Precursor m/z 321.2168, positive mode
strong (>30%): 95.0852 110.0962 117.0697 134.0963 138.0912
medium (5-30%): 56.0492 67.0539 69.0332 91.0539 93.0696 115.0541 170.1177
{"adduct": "[M+H]+", "formula": "C18H28N2O3", "precursor_ion": "C18H29N2O3+", "diagnostic_ions": "91.0539 = benzyl/tropylium", "rdbe": "6", "smiles": "c1cccc(C(O)C(C)NC(=O)C(C)C(OC)C2CCCN2)c1", "name": "Dap-NE", "instrument": "Orbitrap ID-X", "collision_energy": "NCE 60"}
